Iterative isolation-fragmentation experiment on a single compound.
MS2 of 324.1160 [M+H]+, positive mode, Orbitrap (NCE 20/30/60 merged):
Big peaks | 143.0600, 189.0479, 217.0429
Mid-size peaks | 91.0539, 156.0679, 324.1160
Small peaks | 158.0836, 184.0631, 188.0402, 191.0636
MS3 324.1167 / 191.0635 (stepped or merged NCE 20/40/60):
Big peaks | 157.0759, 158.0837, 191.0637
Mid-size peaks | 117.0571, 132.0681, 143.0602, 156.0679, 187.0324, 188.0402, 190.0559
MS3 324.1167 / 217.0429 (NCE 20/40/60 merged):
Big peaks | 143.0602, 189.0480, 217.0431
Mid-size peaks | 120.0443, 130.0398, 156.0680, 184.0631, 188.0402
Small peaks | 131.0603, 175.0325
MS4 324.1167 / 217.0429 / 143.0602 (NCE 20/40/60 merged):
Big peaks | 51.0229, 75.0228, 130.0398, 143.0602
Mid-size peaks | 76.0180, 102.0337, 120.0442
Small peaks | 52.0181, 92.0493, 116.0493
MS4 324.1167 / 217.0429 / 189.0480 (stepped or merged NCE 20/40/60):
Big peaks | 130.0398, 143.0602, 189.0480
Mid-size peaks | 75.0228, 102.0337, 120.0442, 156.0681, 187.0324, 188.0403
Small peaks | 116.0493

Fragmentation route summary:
C18H18N3OS+, minus C8H7NO gives C10H11N2S+
C18H18N3OS+, minus C7H9N gives C11H9N2OS+, minus C2H2OS gives C9H7N2+
C18H18N3OS+, minus C7H9N gives C11H9N2OS+, minus CO gives C10H9N2S+
Formula: C18H17N3OS
Smiles: Cc1nc2ccccc2nc1SCC(=O)NCc1ccccc1
